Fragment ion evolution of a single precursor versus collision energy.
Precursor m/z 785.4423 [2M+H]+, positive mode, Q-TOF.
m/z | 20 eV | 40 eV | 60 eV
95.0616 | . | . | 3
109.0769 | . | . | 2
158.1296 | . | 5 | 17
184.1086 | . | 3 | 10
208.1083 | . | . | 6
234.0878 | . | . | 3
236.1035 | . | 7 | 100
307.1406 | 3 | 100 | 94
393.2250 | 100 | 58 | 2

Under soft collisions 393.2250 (C18H29N6O4+) leads; under hard collisions 236.1035 (C11H14N3O3+) leads.
Fragments	393.2250 C18H29N6O4+; 307.1406 C14H19N4O4+; 236.1035 C11H14N3O3+; 158.1296 C7H16N3O+
Formula	C18H28N6O4
Smiles	C1(C(=O)N(C)CC(=O)N2CCNCC2)OCC(=O)N(CC)C1c1cnn(C)c1
